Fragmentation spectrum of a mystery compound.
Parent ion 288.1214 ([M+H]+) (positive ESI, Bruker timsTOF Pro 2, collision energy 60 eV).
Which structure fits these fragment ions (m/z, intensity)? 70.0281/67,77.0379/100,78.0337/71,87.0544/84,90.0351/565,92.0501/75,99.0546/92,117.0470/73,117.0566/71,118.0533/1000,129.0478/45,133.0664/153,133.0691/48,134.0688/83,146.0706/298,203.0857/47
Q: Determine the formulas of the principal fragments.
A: 146.0706 C8H8N3+, 118.0533 C7H6N2+, 117.0470 C7H5N2+, 99.0546 C4H7N2O+, 92.0501 C6H6N+, 90.0351 C6H4N+, 87.0544 C3H7N2O+, 77.0379 C6H5+
Q: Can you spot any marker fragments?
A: 77.0379 = phenyl
Q: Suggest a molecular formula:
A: C12H13N7O2
Q: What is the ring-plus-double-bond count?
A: 10
Q: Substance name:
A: 1-(2-{[3-(1H-1,2,3,4-tetrazol-1-yl)phenyl]amino}acetyl)imidazolidin-2-one
Q: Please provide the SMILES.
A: C(Nc1cccc(-n2cnnn2)c1)C(=O)N1CCNC1=O
